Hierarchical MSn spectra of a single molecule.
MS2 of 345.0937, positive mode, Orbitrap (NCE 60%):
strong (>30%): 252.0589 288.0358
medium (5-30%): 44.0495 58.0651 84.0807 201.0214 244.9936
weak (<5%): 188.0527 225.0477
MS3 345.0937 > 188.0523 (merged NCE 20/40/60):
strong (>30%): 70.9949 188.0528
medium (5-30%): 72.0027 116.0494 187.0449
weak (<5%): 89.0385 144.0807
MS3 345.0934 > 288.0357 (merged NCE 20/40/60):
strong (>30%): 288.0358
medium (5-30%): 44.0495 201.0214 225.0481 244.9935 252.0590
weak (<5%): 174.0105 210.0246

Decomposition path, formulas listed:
C17H18ClN4S+ -(C3H7N)-> C14H11ClN3S+
Ion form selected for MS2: [M+H]+. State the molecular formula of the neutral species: C17H17ClN4S. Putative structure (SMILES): c1(-c2csc3ncnc(N4CCN(C)CC4)c23)ccccc1Cl. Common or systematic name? 5-(2-chlorophenyl)-4-(4-methylpiperazin-1-yl)thieno[2,3-d]pyrimidine.
